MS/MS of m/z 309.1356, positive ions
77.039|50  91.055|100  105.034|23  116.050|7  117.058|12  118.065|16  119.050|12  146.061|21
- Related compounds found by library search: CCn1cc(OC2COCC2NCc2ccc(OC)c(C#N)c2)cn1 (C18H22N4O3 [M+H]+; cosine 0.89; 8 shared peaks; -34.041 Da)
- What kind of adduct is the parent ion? [M+H]+
- Based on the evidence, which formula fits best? C17H16N4O2
- Give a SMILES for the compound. Cc1cccc(C(N)=O)c1NCc1noc(-c2ccccc2)n1
- MS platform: Bruker timsTOF Pro 2
- Which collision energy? 60 eV
- CCS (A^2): 173.1
